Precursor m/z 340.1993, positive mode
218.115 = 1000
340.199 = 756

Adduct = [M+Na]+
Candidate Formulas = C8H25F2N9O2 (+0.5 ppm), C18H27N3O2 (-0.8 ppm), C13H27F4N3O (+3.3 ppm), C15H28FN3O3 (-4.4 ppm); 7 CHNOPSFCl formulas within 5 ppm
Formula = C18H27N3O2
Groups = amide, pyridine, pyrrolidine
Smiles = c1ccc(CC)c(NC(=O)C2CCCN2C(=O)CC(C)(C)C)n1
Name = 1-(3,3-dimethylbutanoyl)-N-(3-ethylpyridin-2-yl)pyrrolidine-2-carboxamide
Instrument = Orbitrap ID-X
Collision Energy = NCE 45%
